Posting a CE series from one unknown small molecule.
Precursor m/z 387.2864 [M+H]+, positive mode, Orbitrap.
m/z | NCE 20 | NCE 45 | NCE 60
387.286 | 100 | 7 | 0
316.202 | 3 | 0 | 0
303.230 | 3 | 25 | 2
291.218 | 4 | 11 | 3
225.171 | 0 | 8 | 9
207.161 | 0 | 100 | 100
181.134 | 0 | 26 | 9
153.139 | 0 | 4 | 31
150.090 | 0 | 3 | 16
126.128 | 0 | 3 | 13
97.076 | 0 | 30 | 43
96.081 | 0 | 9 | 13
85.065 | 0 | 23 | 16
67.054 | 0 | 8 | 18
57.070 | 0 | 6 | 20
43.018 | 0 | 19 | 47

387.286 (C21H35N6O+) is most intense at low collision energy but is overtaken by 207.161 (C11H19N4+) at high collision energy.
Q: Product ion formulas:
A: 303.230 C16H27N6+; 291.218 C16H27N4O+; 207.161 C11H19N4+; 150.090 C7H10N4+; 126.128 C8H16N+; 97.076 C5H9N2+; 96.081 C6H10N+; 85.065 C5H9O+
Q: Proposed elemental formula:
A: C21H34N6O
Q: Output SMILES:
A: Cc1cc(C)n(Cc2nnc(N3CCC(C(C)(C)C)C3)n2CC2CCCO2)n1
